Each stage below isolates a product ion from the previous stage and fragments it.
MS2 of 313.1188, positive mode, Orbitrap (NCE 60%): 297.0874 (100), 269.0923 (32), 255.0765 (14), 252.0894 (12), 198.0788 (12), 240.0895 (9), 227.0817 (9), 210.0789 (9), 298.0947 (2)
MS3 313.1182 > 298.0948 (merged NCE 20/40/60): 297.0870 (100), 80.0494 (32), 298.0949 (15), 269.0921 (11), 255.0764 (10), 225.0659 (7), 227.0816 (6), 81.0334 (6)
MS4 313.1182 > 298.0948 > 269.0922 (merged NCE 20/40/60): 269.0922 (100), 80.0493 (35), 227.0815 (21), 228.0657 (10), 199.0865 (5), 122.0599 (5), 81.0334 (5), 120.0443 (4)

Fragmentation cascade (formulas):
C17H17N2O4+ -(CH3)-> C16H14N2O4+ -(CHO)-> C15H13N2O3+
Adduct: [M+H]+
Formula: C17H16N2O4
Smiles: COc1ccc(-c2nc3ccc(NC(C)=O)cc3o2)cc1OC
